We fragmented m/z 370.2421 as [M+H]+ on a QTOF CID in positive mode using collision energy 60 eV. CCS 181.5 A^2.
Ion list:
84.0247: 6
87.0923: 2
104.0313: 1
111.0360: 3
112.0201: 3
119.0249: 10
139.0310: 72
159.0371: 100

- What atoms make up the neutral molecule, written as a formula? C18H29F2N5O
- Molecular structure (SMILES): CC(C)N1CCN(C2CCN(C(=O)c3ccnn3CC(F)F)CC2)CC1
- Annotated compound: 1-{1-[1-(2,2-difluoroethyl)-1H-pyrazole-5-carbonyl]piperidin-4-yl}-4-(propan-2-yl)piperazine
